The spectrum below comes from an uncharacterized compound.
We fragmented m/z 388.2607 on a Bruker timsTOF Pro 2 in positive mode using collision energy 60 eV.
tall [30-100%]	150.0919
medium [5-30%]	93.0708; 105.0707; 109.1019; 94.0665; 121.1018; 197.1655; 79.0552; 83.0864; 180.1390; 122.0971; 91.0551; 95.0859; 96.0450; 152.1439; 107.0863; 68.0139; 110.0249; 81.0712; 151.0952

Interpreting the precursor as [M+H]+ gives M = 388.2607 - 1.0073, i.e. 387.2534 Da.
How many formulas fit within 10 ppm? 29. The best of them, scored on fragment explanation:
C19H34FN3O4 +0.2 ppm, 100%
C22H33N3O3 +3.2 ppm, 100%
C19H37N3O3S -5.5 ppm, 100%
C16H34N7O2P +5.8 ppm, 100%
C15H30FN9O2 +7.2 ppm, 100%
Parsimony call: C22H33N3O3 (+3.2 ppm, RDBE 8) beats C19H34FN3O4, which covers the fragments equally but needs more heteroatom kinds.
Consistent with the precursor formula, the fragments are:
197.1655 C11H21N2O+, loss of C11H13NO2
150.0919 C9H12NO+, loss of C13H22N2O2
121.1018 C9H13+, loss of C13H21N3O3
109.1019 C8H13+, loss of C14H21N3O3
105.0707 C8H9+, loss of C14H25N3O3
94.0665 C6H8N+, loss of C16H26N2O3
93.0708 C7H9+, loss of C15H25N3O3
Here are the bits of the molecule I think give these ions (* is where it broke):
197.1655 *N1CCC2CC(CC(N)=O)CCC2C1
150.0919 *c1onc(C2CCCCC2)c1*
These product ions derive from Cc1onc(C2CCCCC2)c1C(=O)N1CCC2CC(CC(N)=O)CCC2C1, molecular formula C22H33N3O3.
